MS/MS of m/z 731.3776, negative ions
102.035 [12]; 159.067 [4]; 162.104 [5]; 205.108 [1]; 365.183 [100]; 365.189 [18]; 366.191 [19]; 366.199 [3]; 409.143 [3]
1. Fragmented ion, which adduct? [2M-H]-
2. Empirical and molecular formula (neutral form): C18H22N8O
3. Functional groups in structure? amide; benzene ring
4. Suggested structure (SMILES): CC(C)c1nnc2n1CC(NC(=O)Cn1nnc(-c3ccccc3)n1)CC2
5. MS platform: Bruker timsTOF Pro 2
6. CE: stepped 20/40/60 eV
7. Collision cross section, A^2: 270.5
